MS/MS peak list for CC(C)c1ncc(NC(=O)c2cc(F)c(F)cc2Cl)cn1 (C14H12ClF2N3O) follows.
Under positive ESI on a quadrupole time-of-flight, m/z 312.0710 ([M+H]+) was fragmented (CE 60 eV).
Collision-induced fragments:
MZ 95.0610 INT 16
MZ 96.9847 INT 18
MZ 112.0123 INT 10 [C6H2F2+]
MZ 122.0719 INT 20
MZ 123.0561 INT 6
MZ 123.0797 INT 11
MZ 126.0279 INT 5
MZ 138.1033 INT 9
MZ 146.9814 INT 75 [C6H2ClF2+]
MZ 153.0392 INT 22
MZ 173.9923 INT 5 [C7H3ClF2N+]
MZ 174.9790 INT 100
Ion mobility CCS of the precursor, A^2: 170.2
